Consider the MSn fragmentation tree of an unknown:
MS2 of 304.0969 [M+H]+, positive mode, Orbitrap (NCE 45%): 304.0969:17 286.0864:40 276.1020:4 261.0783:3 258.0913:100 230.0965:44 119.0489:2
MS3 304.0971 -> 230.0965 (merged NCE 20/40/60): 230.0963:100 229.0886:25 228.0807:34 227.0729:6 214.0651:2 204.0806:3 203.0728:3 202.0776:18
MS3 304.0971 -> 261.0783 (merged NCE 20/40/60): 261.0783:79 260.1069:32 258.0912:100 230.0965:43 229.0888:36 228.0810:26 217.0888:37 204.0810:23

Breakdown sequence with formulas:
C19H14NO3+ -(C2H2O3)-> C17H12N+
C19H14NO3+ -(C2H3O)-> C17H11NO2+
formula	C19H13NO3
smiles	c12ccccc1cc(C(=O)O)c(-c1cc3ccc(C)cc3o1)n2
